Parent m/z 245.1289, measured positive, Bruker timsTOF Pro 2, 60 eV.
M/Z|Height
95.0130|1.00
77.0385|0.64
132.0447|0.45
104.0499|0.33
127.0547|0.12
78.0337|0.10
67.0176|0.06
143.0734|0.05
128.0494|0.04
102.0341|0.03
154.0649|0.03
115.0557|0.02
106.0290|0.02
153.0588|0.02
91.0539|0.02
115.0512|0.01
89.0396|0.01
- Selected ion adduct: [M+H]+
- Neutral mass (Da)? 244.1212
- Main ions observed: 132.0447 C8H6NO+; 95.0130 C5H3O2+; 77.0385 C6H5+
- Label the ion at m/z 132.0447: C8H6NO+
- What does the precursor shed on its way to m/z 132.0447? C6H11NO
- Suggest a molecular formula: C14H16N2O2
- Ring/double-bond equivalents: 8
- Structure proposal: CN(C)Cc1ccccc1NC(=O)c1ccoc1
